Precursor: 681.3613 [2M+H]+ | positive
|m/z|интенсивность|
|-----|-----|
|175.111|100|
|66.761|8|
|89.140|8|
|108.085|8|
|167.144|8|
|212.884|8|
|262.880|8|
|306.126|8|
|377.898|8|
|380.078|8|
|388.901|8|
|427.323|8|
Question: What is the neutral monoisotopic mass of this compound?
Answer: 340.1787
Question: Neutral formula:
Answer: C20H24N2O3
Question: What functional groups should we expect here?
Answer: amide; methoxy; benzene ring; pyridine
Question: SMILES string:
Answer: COc1ccc(C2(NC(=O)Cn3ccc(C)cc3=O)CCCC2)cc1
Question: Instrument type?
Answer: Bruker timsTOF Pro 2
Question: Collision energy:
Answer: 20 eV
Question: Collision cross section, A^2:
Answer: 240.7
